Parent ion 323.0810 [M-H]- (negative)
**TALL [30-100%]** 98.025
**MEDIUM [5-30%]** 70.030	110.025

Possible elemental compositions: C15H17ClN2O4 (+1.8 ppm), C13H13F5N2O2 (-4.5 ppm), C8H11F3N8O3 (-7.2 ppm), C11H18F5O3P (-9.6 ppm); 72 CHNOPSFCl formulas within 10 ppm. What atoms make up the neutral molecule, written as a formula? C15H17ClN2O4. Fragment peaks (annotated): 110.025 C5H4NO2-; 98.025 C4H4NO2-; 70.030 C3H4NO-. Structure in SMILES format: Cc1ccc(Cl)cc1N1CC(C(=O)NCCC(=O)O)CC1=O. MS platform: Bruker timsTOF Pro 2. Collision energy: 60 eV. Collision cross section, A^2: 182.0.
